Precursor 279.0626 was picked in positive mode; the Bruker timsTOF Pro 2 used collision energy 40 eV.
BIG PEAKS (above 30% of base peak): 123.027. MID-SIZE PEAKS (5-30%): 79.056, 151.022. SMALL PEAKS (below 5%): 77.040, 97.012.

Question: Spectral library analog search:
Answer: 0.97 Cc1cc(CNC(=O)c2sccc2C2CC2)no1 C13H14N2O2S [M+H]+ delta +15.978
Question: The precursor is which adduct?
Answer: [M+H]+
Question: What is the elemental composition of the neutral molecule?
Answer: C13H14N2OS2
Question: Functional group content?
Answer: amide, thiophene, thiazole
Question: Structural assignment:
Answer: Cc1nc(NC(=O)c2sccc2C2CC2)sc1C
Question: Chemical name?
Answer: 3-cyclopropyl-N-(4,5-dimethyl-1,3-thiazol-2-yl)thiophene-2-carboxamide
